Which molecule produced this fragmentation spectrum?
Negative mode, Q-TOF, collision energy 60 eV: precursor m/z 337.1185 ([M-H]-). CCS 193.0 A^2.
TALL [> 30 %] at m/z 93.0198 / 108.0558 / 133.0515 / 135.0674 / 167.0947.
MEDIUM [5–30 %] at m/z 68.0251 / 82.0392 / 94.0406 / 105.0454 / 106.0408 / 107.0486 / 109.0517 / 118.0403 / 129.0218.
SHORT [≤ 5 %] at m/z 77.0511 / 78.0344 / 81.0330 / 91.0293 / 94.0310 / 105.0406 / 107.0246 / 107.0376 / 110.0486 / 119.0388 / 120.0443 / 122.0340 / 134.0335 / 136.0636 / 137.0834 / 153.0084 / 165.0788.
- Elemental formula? C14H19ClN6O2
- SMILES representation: Clc1c(C)nn(CC(=O)N2CC(OC)CC2c2ncn[nH]2)c1C
